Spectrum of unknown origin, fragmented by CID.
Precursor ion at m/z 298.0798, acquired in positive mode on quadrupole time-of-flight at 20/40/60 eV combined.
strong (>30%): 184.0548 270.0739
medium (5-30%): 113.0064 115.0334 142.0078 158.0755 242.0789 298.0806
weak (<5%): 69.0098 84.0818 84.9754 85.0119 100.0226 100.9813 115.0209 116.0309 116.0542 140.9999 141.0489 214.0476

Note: [M+H]+ assumed; M = 298.0798 - 1.0073 = 297.0725 Da.
Within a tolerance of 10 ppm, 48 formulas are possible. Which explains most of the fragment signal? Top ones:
C8H16FN5O2S2 -1.4 ppm, 99%
C11H15N5OS2 +2.4 ppm, 98%
C10H17ClFN3O2S +3.8 ppm, 99%
C8H13F2N5O3S +6.1 ppm, 99%
Coverage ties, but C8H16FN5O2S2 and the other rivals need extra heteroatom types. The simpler C11H15N5OS2 is right (+2.4 ppm; RDBE 7).
Observed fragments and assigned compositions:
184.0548 C7H10N3OS+, loss of C4H6N2S
158.0755 C6H12N3S+, loss of C5H4N2OS
142.0078 C4H4N3OS+, loss of C7H12N2S
141.0489 C6H9N2S+, loss of C5H7N3OS
115.0334 C4H7N2S+, loss of C7H9N3OS
Observed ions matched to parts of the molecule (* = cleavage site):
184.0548 *C(=O)Nc1nnc(CC(C)C)s1
158.0755 *Nc1nnc(CC(C)C)s1
141.0489 *c1nnc(CC(C)C)s1
115.0334 *c1snnc1CC
We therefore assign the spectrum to CCc1nnsc1C(=O)Nc1nnc(CC(C)C)s1, a compound of formula C11H15N5OS2.
